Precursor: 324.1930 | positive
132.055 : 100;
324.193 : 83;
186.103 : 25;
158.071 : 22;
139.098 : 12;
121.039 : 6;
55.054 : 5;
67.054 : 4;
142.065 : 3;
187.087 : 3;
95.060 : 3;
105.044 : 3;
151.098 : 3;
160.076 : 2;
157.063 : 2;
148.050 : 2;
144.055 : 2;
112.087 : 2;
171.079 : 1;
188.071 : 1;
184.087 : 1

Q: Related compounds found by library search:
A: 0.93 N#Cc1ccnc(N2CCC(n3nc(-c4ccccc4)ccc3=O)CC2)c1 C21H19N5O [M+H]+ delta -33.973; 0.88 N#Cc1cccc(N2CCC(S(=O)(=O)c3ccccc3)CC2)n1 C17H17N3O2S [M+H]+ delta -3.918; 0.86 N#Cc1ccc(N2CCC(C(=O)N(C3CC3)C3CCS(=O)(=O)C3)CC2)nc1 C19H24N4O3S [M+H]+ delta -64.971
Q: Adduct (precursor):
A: [M+H]+
Q: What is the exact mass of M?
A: 323.1858
Q: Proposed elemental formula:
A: C17H21N7
Q: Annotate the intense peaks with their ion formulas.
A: 186.103 C11H12N3+, 158.071 C9H8N3+, 139.098 C6H11N4+, 132.055 C7H6N3+, 55.054 C4H7+
Q: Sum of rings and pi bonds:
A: 11
Q: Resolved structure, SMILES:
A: CN(C)c1cc(NC2CCN(c3cc(C#N)ccn3)CC2)ncn1
Q: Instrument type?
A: Orbitrap ID-X
Q: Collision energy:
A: stepped or merged NCE 20/45/60
